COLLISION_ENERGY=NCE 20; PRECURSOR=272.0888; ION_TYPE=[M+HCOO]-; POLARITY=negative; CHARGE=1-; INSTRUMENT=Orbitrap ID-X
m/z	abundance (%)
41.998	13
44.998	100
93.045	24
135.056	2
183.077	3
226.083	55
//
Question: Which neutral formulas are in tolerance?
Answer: C9H13N3O4 (0.0 ppm), C7H15F2N3OS (+0.9 ppm), C9H19ClFNS (-2.1 ppm)
Question: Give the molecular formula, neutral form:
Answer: C9H13N3O4
Question: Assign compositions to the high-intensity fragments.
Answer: 226.083 C9H12N3O4-, 93.045 C5H5N2-, 41.998 CNO-
Question: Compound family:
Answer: Nucleosides, nucleotides, and analogues > Pyrimidine nucleosides > Pyrimidine 2-deoxyribonucleosides
Question: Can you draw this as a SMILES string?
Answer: Nc1ccn(C2CC(O)C(CO)O2)c(=O)n1
